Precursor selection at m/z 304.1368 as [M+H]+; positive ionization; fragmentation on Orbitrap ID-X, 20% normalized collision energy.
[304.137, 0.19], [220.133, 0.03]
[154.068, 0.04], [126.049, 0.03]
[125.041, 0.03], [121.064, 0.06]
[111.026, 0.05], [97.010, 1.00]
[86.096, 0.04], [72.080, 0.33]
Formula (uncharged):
C17H21NO2S
What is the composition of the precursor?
C17H22NO2S+
Main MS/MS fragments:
220.133 C13H18NO2+; 154.068 C8H12NS+; 121.064 C8H9O+; 111.026 C6H7S+; 97.010 C5H5S+; 86.096 C5H12N+; 72.080 C4H10N+
Q: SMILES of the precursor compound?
CCCN(Cc1ccsc1)C(=O)C(C)Oc1ccccc1
